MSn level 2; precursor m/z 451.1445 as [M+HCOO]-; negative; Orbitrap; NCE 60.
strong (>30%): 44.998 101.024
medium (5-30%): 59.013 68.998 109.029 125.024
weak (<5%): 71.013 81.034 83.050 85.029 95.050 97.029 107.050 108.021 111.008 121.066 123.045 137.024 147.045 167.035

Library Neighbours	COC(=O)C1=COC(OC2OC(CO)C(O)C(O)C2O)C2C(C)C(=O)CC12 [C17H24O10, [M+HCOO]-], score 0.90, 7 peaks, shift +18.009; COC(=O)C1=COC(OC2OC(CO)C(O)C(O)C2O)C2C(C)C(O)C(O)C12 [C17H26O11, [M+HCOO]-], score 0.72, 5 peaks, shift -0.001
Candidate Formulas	C11H27N4O10P (-0.4 ppm), C17H23ClN8S (+2.0 ppm), C17H26O11 (-3.0 ppm), C15H25ClFN6O2P (+3.4 ppm), C27H19FN2O (-4.5 ppm); 79 CHNOPSFCl formulas within 5 ppm
Formula	C17H26O11
Fragments	125.024 C6H5O3-, 109.029 C6H5O2-, 101.024 C4H5O3-, 68.998 C3HO2-, 44.998 CHO2-
Diagnostic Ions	59.013 = acetate or sugar cross-ring ion
Class	Lipids and lipid-like molecules > Prenol lipids > Terpene glycosides
Np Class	Terpenoids > Monoterpenoids > Iridoids monoterpenoids
Groups	ester, alcohol, methoxy, glycoside
Smiles	COC(=O)C1=COC(OC2OC(CO)C(O)C(O)C2O)C2C1C(O)CC2(C)O
Name	Shanzhiside methyl ester
